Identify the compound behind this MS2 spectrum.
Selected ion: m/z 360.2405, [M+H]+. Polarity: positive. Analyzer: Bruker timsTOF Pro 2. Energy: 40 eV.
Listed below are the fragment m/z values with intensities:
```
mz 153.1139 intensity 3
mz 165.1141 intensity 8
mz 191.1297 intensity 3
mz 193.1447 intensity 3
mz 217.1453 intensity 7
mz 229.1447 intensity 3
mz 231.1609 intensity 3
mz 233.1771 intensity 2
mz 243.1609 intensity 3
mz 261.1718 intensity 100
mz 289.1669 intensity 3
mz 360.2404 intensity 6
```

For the [M+H]+ case the neutral comes to 360.2405 - 1.0073 = 359.2332 Da.
Candidates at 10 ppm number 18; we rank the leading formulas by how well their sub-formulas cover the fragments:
C17H34N3O3P -1.5 ppm, 100%
C18H34ClN3O2 -2.0 ppm, 100%
C19H29N5O2 +3.1 ppm, 100%
Tie-break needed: C19H29N5O2 = C17H34N3O3P on fragment coverage. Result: C19H29N5O2 (+3.1 ppm, RDBE 8).
Fragment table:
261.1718 C14H21N4O+, loss of C5H9NO
217.1453 C12H17N4+, loss of C7H13NO2
193.1447 C10H17N4+, loss of C9H13NO2
191.1297 C10H15N4+, loss of C9H15NO2
165.1141 C8H13N4+, loss of C11H17NO2
153.1139 C7H13N4+, loss of C12H17NO2
Fragment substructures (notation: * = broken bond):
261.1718 *C12CCOCC1CN(c1nnc(CC)c(CC)n1)C2
153.1139 *N(*)c1nnc(CC)c(CC)n1
The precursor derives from 3-[7a-(pyrrolidine-1-carbonyl)-octahydropyrano[3,4-c]pyrrol-2-yl]-5,6-diethyl-1,2,4-triazine (C19H29N5O2), SMILES C1CCN(C(=O)C23CCOCC2CN(c2nnc(CC)c(CC)n2)C3)C1.
